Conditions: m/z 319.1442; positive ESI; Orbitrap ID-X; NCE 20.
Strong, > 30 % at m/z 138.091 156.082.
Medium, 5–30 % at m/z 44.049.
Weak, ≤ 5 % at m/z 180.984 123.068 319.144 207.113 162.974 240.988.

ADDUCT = [M+H]+
CANDIDATE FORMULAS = C12H20ClFN6O (-0.6 ppm), C10H16F2N8O2 (+1.6 ppm), C13H18N8S (-1.9 ppm), C17H19FN2O3 (-3.3 ppm), C10H24FN2O6P (+4.2 ppm); 22 CHNOPSFCl formulas within 5 ppm
FORMULA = C17H19FN2O3
RDBE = 9
SMILES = COc1ccc(C)cc1NC(=O)NCCOc1ccc(F)cc1
